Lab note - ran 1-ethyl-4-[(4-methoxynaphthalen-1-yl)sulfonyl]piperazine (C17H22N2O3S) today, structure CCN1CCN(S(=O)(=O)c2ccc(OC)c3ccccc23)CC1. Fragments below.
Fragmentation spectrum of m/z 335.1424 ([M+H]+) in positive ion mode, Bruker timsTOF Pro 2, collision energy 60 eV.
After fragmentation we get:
5-30% at m/z 84.081 [C5H10N+] 99.092 [C5H11N2+] 102.047 117.070 [C9H9+] 130.042.
30-100% at m/z 72.081 [C4H10N+] 114.047 [C9H6+] 127.054 [C10H7+] 142.042 [C10H6O+] 145.065 [C10H9O+] 157.065 [C11H9O+] 173.060.
CCS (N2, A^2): 176.8
